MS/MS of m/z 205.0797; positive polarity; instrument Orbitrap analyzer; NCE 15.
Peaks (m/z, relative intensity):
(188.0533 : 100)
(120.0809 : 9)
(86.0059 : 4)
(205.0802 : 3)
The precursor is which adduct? [M+H]+
Exact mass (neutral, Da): 204.0721
Which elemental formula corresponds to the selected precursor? C11H13N2S+
Which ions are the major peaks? 188.0533 C11H10NS+; 120.0809 C8H10N+; 86.0059 C3H4NS+
Which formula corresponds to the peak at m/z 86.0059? C3H4NS+
Neutral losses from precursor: H3N (ammonia) to 188.0533
Formula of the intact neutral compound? C11H12N2S
double_bond_equivalents: 7
Groups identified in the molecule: primary amine, benzene ring, thiazole
Putative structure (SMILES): C(c1ccccc1)C(N)c1nccs1
